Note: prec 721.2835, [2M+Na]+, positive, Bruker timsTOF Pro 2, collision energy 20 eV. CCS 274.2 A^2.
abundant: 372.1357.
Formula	C17H23N3O3S
Rdbe	8
